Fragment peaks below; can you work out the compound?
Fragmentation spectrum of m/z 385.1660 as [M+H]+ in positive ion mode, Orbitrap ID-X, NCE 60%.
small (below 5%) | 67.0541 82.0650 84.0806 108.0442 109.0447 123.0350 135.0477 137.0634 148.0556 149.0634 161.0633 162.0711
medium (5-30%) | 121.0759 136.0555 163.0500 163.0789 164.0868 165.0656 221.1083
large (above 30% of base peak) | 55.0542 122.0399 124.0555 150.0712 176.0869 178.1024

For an [M+H]+ ion, the uncharged species has mass 385.1660 - 1.0073 = 384.1587 Da.
Of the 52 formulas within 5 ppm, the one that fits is C20H21FN4O3 (-2.7 ppm, RDBE 12).
Annotated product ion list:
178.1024 C11H13FN+, loss of C9H9N3O3
176.0869 C11H11FN+, loss of C9H11N3O3
165.0656 C8H9N2O2+, loss of C12H13FN2O
163.0789 C10H10FN+, loss of C10H12N3O3
163.0500 C8H7N2O2+, loss of C12H15FN2O
150.0712 C9H9FN+, loss of C11H13N3O3
124.0555 C7H7FN+, loss of C13H15N3O3
122.0399 C7H5FN+, loss of C13H17N3O3
55.0542 C4H7+, loss of C16H15FN4O3
Cleavage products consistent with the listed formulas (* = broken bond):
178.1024 *CC1CCN(c2ccc(F)cc2)C1
176.0869 *CC1CCN(c2ccc(F)cc2)C1
165.0656 *Nc1ccc2c(c1)oc(=O)n2C
163.0789 *C1CCN(c2ccc(F)cc2)C1
Annotated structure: 1-{[1-(4-fluorophenyl)pyrrolidin-3-yl]methyl}-3-(3-methyl-2-oxo-2,3-dihydro-1,3-benzoxazol-6-yl)urea (C20H21FN4O3), Cn1c(=O)oc2cc(NC(=O)NCC3CCN(c4ccc(F)cc4)C3)ccc21
